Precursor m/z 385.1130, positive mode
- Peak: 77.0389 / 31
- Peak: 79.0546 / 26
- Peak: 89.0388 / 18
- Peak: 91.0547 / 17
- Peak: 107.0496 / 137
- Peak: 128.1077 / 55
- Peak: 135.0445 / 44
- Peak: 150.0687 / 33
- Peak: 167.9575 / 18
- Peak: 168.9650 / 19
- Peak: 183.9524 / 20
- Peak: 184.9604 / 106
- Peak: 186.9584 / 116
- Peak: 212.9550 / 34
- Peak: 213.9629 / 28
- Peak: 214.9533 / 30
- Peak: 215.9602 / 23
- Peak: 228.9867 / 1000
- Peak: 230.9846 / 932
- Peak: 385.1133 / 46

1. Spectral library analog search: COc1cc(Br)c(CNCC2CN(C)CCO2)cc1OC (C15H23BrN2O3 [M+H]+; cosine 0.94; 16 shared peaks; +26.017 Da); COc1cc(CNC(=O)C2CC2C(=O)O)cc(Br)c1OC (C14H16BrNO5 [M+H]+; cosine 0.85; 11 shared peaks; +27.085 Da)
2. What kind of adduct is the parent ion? [M+H]+
3. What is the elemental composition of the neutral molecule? C17H25BrN2O3
4. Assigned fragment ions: 228.9867 C9H10BrO2+, 212.9550 C8H6BrO2+, 184.9604 C7H6BrO+, 150.0687 C9H10O2+, 135.0445 C8H7O2+, 128.1077 C7H14NO+, 107.0496 C7H7O+, 77.0389 C6H5+
5. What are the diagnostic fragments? 107.0496 = hydroxybenzyl; 77.0389 = phenyl
6. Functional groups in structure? methoxy, secondary amine, tertiary amine, benzene ring, morpholine, aryl bromide
7. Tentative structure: C1(CNCc2cc(OC)c(OC)cc2Br)CN(C2CC2)CCO1
8. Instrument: Bruker timsTOF Pro 2
9. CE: stepped 20/40/60 eV
10. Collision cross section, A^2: 184.2
